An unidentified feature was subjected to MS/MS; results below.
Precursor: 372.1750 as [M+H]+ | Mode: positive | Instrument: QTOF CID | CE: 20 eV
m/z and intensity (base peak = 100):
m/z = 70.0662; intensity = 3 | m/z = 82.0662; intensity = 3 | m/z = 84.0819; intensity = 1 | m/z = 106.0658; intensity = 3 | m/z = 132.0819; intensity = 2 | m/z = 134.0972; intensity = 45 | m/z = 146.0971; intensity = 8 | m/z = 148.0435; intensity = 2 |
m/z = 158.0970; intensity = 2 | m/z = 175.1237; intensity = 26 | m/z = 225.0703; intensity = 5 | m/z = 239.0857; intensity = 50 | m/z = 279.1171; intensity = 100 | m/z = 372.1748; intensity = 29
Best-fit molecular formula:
C20H25N3O2S
Top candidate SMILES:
O=S(=O)(N1CCc2ccccc2C1)N1CCCC(Nc2ccccc2)C1
